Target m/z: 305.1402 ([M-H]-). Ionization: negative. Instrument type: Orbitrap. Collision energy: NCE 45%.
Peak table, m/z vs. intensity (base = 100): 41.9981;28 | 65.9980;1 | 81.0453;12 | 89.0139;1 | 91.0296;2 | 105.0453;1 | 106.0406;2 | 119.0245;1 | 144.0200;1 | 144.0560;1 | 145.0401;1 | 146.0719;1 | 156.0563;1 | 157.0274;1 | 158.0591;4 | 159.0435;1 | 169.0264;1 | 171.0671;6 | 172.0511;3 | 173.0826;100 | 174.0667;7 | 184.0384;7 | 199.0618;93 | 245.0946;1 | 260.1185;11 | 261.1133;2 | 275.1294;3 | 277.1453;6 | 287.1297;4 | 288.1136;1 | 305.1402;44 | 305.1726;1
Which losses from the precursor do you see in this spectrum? CO (carbon monoxide) to 277.1453
Which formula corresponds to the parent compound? C18H18N4O
Which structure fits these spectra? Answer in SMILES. c1cc(-n2ccnc2C)ncc1NC(=O)c1cc(C)ccc1C
